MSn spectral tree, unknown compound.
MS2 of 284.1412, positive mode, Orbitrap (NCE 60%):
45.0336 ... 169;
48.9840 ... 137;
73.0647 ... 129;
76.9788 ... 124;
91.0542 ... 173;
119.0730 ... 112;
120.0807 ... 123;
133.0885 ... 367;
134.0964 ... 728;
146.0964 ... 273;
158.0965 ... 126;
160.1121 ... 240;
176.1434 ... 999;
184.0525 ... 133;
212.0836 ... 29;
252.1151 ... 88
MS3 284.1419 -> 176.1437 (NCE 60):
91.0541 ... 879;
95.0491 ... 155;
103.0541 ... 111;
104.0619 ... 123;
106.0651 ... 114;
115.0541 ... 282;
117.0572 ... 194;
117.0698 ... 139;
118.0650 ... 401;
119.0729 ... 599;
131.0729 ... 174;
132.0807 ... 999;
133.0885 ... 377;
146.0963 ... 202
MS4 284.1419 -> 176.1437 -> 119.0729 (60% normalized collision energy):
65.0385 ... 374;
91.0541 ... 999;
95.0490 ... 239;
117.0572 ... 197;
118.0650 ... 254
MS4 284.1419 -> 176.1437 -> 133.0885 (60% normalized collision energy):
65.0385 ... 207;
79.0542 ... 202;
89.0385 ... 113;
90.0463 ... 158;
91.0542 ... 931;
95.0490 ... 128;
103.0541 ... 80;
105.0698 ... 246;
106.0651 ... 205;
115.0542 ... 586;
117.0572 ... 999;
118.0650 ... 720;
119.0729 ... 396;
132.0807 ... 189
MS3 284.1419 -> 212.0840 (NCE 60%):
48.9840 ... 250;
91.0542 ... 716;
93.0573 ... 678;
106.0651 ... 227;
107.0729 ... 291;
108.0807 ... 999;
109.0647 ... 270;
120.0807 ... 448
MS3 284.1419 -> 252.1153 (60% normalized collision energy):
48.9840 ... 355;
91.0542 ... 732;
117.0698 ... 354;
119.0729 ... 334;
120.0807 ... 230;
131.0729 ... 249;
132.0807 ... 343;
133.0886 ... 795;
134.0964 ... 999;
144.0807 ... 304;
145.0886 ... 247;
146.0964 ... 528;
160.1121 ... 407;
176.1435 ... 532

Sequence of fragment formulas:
C15H23ClNO2+ -(C3H5ClO2)-> C12H18N+ -(C3H7)-> C9H11N+
C15H23ClNO2+ -(C4H8O)-> C11H15ClNO+
C15H23ClNO2+ -(CH4O)-> C14H19ClNO+
adduct: [M+H]+
formula: C15H22ClNO2
smiles: CCc1cccc(C)c1N(C(=O)CCl)C(C)COC
name: S-Metolachlor
